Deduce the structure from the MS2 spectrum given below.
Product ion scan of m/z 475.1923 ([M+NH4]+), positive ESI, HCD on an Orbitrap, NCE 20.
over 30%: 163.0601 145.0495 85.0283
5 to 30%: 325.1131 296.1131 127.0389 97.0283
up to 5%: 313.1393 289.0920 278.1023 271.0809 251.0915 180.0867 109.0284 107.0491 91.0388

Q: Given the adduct [M+NH4]+, what is the neutral mass? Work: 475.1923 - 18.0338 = 457.1585 Da.
Formula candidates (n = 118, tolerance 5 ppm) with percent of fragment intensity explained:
C16H23F4N5O6 +0.1 ppm, 99%
C20H27NO11 +0.1 ppm, 100%
C15H24N9O6P -0.5 ppm, 100%
C16H24ClN9O5 -0.9 ppm, 99%
C20H26F2N3O5P +1.4 ppm, 99%
Tie-break: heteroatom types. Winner C20H27NO11 (+0.1 ppm, RDBE 8); runner-up C15H24N9O6P needs more element kinds.
Taking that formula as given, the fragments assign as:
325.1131 C12H21O10+, loss of C8H10N2O
296.1131 C14H18NO6+, loss of C6H13NO5
163.0601 C6H11O5+, loss of C14H20N2O6
145.0495 C6H9O4+, loss of C14H22N2O7
127.0389 C6H7O3+, loss of C14H24N2O8
97.0283 C5H5O2+, loss of C15H26N2O9
85.0283 C4H5O2+, loss of C16H26N2O9
Fragments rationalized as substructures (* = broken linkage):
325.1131 *C1OC(COC2OC(CO)C(O)C(O)C2O)C(O)C(O)C1O
296.1131 *OCC1OC(OC(C#N)c2ccccc2)C(O)C(O)C1O
163.0601 *C1OC(CO)C(O)C(O)C1O
Genus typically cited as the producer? Prunus
Taken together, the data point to N#CC(OC1OC(COC2OC(CO)C(O)C(O)C2O)C(O)C(O)C1O)c1ccccc1 (C20H27NO11).
